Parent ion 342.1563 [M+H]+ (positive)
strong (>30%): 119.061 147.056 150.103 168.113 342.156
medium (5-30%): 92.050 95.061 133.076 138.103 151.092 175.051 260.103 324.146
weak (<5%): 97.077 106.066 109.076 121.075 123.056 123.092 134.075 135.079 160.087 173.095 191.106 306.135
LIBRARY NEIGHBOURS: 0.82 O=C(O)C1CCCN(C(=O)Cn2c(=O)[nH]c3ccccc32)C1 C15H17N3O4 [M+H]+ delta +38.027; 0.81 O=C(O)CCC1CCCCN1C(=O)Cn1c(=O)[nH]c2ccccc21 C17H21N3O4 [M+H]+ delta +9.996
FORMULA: C17H19N5O3
SMILES: Cn1nccc1C1OCCC1NC(=O)Cn1c(=O)[nH]c2ccccc21
INSTRUMENT: Bruker timsTOF Pro 2
COLLISION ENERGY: 20/40/60 eV combined
CCS: 179.3
